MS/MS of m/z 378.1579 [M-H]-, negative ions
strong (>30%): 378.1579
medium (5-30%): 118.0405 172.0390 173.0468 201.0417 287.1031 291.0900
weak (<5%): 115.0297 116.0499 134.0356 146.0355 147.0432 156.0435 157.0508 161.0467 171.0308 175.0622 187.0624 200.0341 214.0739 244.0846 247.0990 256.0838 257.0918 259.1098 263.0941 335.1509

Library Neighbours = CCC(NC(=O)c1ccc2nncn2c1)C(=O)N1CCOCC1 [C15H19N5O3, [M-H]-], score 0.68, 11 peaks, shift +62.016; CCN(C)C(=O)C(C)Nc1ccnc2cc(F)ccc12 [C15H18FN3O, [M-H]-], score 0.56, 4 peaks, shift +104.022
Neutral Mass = 379.1644
Formula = C20H21N5O3
Fragments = 291.0900 C16H11N4O2-, 287.1031 C13H13N5O3-, 214.0739 C10H8N5O-, 201.0417 C9H5N4O2-, 173.0468 C8H5N4O-, 172.0390 C10H6NO2-, 156.0435 C10H6NO-, 118.0405 C6H4N3-
Rdbe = 13
Smiles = O=C(NC(Cc1ccccc1)C(=O)N1CCOCC1)c1ccc2nncn2c1
Name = N-[1-(morpholin-4-yl)-1-oxo-3-phenylpropan-2-yl]-[1,2,4]triazolo[4,3-a]pyridine-6-carboxamide
Instrument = Bruker timsTOF Pro 2
Collision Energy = 20/40/60 eV combined
Ccs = 195.4
